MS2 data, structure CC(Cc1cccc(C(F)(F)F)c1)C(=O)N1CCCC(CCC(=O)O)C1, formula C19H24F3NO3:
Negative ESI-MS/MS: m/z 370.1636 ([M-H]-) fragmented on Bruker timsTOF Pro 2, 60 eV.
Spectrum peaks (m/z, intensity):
strong (>30%): 125.0400 [C10H5-] 145.0278 [C7H4F3-] 156.1028 [C8H14NO2-] 159.0440 185.0590 [C10H8F3-] 198.0306 [C10H5F3O-]
medium (5-30%): 110.0977 [C7H12N-] 145.0459 [C10H6F-] 169.0263 [C9H4F3-] 171.0421 [C9H6F3-] 193.0468 [C11H7F2O-] 213.0532 [C11H8F3O-]
Collision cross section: 180.6
